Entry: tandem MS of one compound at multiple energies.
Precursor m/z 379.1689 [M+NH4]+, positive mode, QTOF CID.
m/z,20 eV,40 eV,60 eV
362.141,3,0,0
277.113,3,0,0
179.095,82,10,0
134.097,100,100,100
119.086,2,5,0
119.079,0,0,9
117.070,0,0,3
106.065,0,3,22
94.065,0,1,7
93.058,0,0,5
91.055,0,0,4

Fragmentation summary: 179.095 C10H13NO2+, 134.097 C9H12N+. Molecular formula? C19H23NO4S. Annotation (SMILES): Cc1cc(C)c(S(=O)(=O)Nc2ccc(C(C)(C)C(=O)O)cc2)c(C)c1. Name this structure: 2-methyl-2-[4-(2,4,6-trimethylbenzenesulfonamido)phenyl]propanoic acid.
